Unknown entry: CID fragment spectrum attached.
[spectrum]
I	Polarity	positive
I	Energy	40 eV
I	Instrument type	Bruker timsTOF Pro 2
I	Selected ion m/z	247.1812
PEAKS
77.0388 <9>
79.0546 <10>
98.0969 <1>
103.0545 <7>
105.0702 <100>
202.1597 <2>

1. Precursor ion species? [M+H]+
2. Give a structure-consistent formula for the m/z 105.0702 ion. C8H9+
3. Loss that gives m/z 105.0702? C7H14N2O
4. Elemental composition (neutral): C15H22N2O
5. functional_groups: amide; secondary amine; benzene ring
6. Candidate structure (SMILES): NC(=O)C1(NCc2cccc(C)c2)CCCCC1
